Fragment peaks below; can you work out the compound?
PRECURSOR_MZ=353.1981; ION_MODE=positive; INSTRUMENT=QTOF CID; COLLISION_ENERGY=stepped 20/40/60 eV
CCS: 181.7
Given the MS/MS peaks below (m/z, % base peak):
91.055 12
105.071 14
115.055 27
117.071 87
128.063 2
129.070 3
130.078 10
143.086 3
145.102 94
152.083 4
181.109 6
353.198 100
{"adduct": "[M+H]+", "formula": "C20H24N4O2", "smiles": "Cc1ccccc1C1(C(=O)N2CCC(c3cc(O)nc(N)n3)C2)CCC1"}
